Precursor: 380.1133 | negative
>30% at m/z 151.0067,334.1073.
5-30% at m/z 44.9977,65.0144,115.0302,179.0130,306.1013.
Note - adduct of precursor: [M+HCOO]-
Molecule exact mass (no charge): 335.1149
Write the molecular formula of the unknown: C15H18ClN5O2
Looking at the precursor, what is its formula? C16H19ClN5O4-
Molecular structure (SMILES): C(=O)(NC1CCOC(C)(C)C1)c1ccc(-n2cnnn2)cc1Cl
Compound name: 2-chloro-N-(2,2-dimethyloxan-4-yl)-4-(1H-1,2,3,4-tetrazol-1-yl)benzamide
MS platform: Orbitrap ID-X, MSn scans merged into one pseudo-MS2
Energy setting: NCE 15/20/40/60 merged
